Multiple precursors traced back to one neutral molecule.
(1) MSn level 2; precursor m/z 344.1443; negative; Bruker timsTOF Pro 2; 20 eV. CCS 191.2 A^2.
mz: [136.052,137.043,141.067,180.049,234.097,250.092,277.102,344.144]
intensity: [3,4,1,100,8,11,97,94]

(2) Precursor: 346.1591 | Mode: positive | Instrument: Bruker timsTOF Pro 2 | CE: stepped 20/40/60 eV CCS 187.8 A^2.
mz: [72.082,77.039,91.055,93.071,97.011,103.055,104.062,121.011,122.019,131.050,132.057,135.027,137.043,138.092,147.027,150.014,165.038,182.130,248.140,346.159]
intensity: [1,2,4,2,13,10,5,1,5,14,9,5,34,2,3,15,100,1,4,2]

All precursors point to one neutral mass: 345.1516 from 344.1443 as [M-H]-, 345.1518 from 346.1591 as [M+H]+.
Proposed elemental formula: C18H23N3O2S
Main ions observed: from the [M+H]+ precursor, 165.038 C9H9OS+, 137.043 C8H9S+, 135.027 C8H7S+, 122.019 C7H6S+, 97.011 C5H5S+
What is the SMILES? Cc1ccsc1C1CC1C(=O)NC(c1nc(C2CC2)no1)C(C)C
